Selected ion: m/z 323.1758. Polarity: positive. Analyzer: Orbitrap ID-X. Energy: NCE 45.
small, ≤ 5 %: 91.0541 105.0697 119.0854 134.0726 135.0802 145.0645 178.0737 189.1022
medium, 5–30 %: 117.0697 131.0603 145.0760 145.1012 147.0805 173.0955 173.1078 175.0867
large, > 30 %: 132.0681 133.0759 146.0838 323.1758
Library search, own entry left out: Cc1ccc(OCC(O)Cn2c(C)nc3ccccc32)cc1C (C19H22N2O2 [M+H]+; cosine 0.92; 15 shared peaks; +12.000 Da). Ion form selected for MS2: [M+H]+. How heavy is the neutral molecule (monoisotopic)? 322.1681. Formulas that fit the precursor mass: C20H22N2O2 (+1.2 ppm), C15H25F3N2S (-1.6 ppm), C18H27O3P (-3.9 ppm); 15 CHNOPSFCl formulas within 5 ppm. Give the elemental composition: C20H22N2O2. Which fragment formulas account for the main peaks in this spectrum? 175.0867 C10H11N2O+, 173.1078 C11H13N2+, 146.0838 C9H10N2+, 133.0759 C8H9N2+, 132.0681 C8H8N2+. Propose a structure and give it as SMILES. Cc1nc2ccccc2n1CC(O)COc1ccc2c(c1)CCC2.
